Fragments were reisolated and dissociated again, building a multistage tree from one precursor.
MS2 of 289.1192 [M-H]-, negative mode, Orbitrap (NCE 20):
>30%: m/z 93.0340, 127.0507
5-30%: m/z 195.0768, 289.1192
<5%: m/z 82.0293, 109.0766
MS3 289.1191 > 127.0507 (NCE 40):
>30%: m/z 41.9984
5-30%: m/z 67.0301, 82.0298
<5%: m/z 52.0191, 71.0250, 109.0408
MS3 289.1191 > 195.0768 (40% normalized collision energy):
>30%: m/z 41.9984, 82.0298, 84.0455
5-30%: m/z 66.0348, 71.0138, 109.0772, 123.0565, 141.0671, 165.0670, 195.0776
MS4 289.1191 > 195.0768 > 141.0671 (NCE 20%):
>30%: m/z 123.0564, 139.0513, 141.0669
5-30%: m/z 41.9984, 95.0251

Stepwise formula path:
C15H17N2O4- -(C10H10O2)-> C5H7N2O2-
C15H17N2O4- -(C6H6O)-> C9H11N2O3- -(C3H2O)-> C6H9N2O2-
Q: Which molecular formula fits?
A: C15H18N2O4
Q: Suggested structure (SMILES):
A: O=C1CCC(NC(=O)CCCOc2ccccc2)C(=O)N1
